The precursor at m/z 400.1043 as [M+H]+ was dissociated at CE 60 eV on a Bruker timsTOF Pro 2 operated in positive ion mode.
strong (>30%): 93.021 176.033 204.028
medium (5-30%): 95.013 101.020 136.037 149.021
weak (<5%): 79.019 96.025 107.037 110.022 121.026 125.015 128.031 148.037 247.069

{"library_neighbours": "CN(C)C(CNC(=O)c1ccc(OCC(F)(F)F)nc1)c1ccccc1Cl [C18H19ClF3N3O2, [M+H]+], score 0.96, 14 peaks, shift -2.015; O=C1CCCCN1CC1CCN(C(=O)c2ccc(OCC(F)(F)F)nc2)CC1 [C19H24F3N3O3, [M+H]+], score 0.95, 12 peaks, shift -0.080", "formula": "C18H17ClF3N3O2", "fragments": "204.028 C8H5F3NO2+; 176.033 C7H5F3NO+; 148.037 C6H5F3N+", "smiles": "O=C(c1ccc(OCC(F)(F)F)nc1)N1CCNCC1c1cccc(Cl)c1"}
